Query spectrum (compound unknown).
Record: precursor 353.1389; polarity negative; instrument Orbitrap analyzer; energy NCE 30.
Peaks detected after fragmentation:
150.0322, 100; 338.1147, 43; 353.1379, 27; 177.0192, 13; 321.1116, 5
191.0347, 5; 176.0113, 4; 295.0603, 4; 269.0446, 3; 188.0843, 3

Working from [M-H]-: M = 353.1389 + 1.0073 = 354.1462 Da.
Got 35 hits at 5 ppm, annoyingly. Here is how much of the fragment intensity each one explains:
C16H23ClN4O3 +0.9 ppm, 100%
C19H24F2O2S -0.9 ppm, 100%
C15H23N4O4P +1.4 ppm, 100%
C21H22O5 -1.5 ppm, 100%
C14H19FN6O4 +2.8 ppm, 100%
Tie-break: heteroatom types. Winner C21H22O5 (-1.5 ppm, RDBE 11); runner-up C16H23ClN4O3 needs more element kinds.
What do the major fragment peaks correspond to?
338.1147 C20H18O5-, loss of a methyl radical (CH3)
321.1116 C20H17O4-, loss of methanol (CH4O)
191.0347 C10H7O4-, loss of C11H14O
177.0192 C9H5O4-, loss of C12H16O
150.0322 C8H6O3-, loss of C13H15O2
Fragmentation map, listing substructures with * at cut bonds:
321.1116 *c1c(C=CC(=O)c2ccc(O)c(CC=C(C)C)c2)ccc(O)c1O
191.0347 *C(=O)C=Cc1ccc(O)c(O)c1OC
177.0192 *Oc1c(C=CC(*)=O)ccc(O)c1O
150.0322 *C=Cc1ccc(O)c(O)c1O*
The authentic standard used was Licochalcone D, C21H22O5, SMILES COc1c(C=CC(=O)c2ccc(O)c(CC=C(C)C)c2)ccc(O)c1O.
Which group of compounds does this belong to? Chalcones and dihydrochalcones
